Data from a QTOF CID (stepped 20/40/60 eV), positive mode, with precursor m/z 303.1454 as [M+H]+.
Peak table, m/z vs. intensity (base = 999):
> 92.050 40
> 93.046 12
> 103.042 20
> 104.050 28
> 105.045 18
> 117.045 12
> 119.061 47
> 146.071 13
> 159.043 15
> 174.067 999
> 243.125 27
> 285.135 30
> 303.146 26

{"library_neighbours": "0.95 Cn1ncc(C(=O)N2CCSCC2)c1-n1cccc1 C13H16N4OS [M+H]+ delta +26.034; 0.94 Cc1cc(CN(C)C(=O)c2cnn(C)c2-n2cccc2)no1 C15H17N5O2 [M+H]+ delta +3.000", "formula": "C15H18N4O3", "smiles": "Cn1ncc(C(=O)N2CCCC2CC(=O)O)c1-n1cccc1"}
